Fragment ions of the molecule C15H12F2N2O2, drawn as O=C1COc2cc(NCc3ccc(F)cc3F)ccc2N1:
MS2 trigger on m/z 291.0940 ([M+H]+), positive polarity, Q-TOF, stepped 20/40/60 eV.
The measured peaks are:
above 30% of base peak: 127.0361 [C7H5F2+]	164.0588 [C8H8N2O2+]. 5-30%: 135.0557 [C7H7N2O+]	136.0633 [C7H8N2O+]. below 5%: 94.0532	101.0205.
Ion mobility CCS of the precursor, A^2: 167.0
